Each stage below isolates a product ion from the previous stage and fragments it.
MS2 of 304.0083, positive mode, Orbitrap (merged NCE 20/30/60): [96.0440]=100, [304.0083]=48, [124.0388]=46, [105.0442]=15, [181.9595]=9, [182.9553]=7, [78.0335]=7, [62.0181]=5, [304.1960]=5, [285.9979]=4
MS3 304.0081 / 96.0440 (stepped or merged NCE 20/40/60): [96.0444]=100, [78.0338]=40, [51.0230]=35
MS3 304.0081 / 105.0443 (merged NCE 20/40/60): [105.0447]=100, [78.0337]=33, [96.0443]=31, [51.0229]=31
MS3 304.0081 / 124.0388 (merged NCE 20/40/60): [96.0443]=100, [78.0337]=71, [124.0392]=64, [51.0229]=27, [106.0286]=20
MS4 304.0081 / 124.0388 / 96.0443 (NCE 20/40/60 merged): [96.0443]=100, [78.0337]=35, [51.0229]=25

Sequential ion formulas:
C13H11BrN3O+, minus C7H6BrNO gives C6H5N2+
What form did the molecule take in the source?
[M+H]+
So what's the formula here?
C13H10BrN3O
What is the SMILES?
O=C(NN=Cc1cccc(Br)c1)c1ccccn1
